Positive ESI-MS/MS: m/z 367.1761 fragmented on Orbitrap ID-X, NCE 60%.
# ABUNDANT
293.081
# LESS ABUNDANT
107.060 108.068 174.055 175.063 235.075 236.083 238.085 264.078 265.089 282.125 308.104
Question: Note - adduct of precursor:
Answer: [M+H]+
Question: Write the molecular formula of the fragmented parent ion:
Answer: C20H23N4O3+
Question: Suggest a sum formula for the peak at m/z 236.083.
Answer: C14H10N3O+
Question: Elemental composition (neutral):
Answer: C20H22N4O3
Question: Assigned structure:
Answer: CCCNC(=O)N1N=C(c2ccc(N)cc2)c2cc3c(cc2C1C)OCO3
